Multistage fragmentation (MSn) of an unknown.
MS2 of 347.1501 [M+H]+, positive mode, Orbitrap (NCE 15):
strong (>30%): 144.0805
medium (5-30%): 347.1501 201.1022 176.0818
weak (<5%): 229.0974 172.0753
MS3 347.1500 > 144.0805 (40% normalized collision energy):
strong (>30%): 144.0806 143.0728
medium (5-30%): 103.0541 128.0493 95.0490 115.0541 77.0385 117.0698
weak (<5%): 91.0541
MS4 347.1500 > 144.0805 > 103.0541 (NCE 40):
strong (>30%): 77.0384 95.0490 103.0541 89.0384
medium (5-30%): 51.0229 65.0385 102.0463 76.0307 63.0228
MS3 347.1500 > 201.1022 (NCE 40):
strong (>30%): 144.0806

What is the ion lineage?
C20H19N4O2+ -(C10H9N3O2)-> C10H10N+ -(C2H3N)-> C8H7+
C20H19N4O2+ -(C8H6N2O)-> C12H13N2O+
formula	C20H18N4O2
smiles	O=C(Cc1cn(C)c2ccccc12)NCc1nc(-c2ccccc2)no1
